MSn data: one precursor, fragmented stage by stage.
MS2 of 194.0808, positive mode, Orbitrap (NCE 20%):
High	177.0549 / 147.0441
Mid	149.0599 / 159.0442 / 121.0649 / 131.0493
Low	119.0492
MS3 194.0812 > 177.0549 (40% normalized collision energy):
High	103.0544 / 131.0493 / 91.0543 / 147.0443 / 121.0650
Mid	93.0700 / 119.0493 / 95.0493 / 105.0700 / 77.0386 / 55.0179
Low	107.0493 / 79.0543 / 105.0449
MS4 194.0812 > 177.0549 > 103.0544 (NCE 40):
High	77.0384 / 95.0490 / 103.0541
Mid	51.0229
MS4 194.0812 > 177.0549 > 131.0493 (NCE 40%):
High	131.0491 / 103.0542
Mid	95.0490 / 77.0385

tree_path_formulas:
C10H12NO3+ -(H3N)-> C10H9O3+ -(C2H2O3)-> C8H7+
C10H12NO3+ -(H3N)-> C10H9O3+ -(CH2O2)-> C9H7O+
Q: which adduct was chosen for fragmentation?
[M+H]+
Molecular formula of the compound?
C10H11NO3
Translate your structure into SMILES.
NC1(C(=O)O)CCOc2ccccc21
